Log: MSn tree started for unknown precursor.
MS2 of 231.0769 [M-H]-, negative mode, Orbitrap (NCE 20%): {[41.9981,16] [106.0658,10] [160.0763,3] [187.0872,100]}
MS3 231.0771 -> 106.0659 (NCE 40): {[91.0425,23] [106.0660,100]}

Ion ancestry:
C12H11N2O3- -(C5H3NO3)-> C7H8N-
Molecular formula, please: C12H12N2O3
Structural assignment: Cc1cccc(N2N=C(C(=O)O)CCC2=O)c1
